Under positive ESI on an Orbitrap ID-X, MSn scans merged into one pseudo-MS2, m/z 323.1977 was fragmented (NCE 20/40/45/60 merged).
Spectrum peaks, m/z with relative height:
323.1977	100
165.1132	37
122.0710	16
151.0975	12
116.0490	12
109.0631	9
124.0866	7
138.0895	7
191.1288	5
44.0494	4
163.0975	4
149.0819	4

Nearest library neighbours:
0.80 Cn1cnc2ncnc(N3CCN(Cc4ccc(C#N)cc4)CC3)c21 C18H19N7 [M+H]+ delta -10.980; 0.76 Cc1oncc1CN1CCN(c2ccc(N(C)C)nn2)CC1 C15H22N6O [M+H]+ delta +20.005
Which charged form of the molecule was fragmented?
[M+H]+
Mass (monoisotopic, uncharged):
322.1906
Write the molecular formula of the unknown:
C18H22N6
What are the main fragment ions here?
165.1132 C8H13N4+; 151.0975 C7H11N4+; 122.0710 C6H8N3+; 116.0490 C8H6N+; 109.0631 C5H7N3+
Q: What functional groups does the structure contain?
tertiary amine; nitrile; benzene ring; piperazine
Please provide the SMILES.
c1cc(C#N)ccc1CN1CCN(c2ccc(N(C)C)nn2)CC1
